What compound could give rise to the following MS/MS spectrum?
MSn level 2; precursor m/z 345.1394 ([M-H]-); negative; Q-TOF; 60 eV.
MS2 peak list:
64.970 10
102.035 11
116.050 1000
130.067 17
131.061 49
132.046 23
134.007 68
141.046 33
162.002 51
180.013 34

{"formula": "C17H22N4O2S", "smiles": "Cc1ccc(C#N)cc1S(=O)(=O)NC(C)Cc1c(C)nn(C)c1C"}
